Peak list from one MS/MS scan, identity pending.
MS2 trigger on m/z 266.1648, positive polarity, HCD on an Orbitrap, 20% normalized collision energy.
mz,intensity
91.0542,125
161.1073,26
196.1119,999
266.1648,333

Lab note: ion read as [M+H]+, so M = 266.1648 - 1.0073 = 265.1575 Da.
For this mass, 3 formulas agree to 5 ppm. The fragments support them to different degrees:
C7H17F2N9 +0.1 ppm, 89%
C9H23N5O2S +1.0 ppm, 87%
C17H19N3 -1.4 ppm, 100%
Given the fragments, C17H19N3 is the most plausible formula (-1.4 ppm; RDBE 10).
Consistent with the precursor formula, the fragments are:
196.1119 C14H14N+, loss of C3H6N2
91.0542 C7H7+, loss of C10H13N3; benzyl/tropylium
So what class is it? Benzene and substituted derivatives / Phenylmethylamines
Final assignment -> antazoline, C17H19N3, c1ccc(CN(CC2=NCCN2)c2ccccc2)cc1
